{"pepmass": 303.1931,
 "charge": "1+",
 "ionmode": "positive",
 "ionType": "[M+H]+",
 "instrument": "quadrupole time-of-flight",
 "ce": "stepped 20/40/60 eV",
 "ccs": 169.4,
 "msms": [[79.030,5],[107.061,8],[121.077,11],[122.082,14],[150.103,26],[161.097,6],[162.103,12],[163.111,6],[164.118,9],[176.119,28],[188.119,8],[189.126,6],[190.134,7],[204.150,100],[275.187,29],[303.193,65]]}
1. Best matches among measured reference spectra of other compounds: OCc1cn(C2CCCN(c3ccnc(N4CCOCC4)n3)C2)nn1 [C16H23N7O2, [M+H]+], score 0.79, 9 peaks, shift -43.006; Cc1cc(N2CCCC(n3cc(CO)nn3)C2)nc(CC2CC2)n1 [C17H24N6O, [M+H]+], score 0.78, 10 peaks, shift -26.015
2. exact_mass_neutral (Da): 302.1855
3. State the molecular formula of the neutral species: C15H22N6O
4. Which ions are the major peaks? 204.150 C12H18N3+; 176.119 C10H14N3+; 150.103 C8H12N3+
5. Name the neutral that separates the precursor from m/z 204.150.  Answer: C3H5N3O
6. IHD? 8
7. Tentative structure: CC(C)c1nccc(N2CCCC(n3cc(CO)nn3)C2)n1
